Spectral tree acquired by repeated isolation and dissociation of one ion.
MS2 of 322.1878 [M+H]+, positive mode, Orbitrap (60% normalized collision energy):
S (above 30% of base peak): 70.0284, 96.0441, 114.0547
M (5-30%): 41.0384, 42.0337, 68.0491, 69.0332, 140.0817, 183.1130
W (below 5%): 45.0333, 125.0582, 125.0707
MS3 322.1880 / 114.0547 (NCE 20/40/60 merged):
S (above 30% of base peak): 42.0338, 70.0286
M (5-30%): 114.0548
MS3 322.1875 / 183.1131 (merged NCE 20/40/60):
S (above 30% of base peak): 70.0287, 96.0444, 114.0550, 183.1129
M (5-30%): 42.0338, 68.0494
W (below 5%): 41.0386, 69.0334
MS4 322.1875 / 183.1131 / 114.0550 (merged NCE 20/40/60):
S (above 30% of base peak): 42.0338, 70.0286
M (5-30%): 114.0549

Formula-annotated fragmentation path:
C15H24N5O3+, minus C10H16N4O gives C5H8NO2+
C15H24N5O3+, minus C6H9N3O gives C9H15N2O2+, minus C4H7N gives C5H8NO2+
Empirical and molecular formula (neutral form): C15H23N5O3. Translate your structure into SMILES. CN(C)c1ccc(OC2CCN(C(=O)N3CCOCC3)C2)nn1.
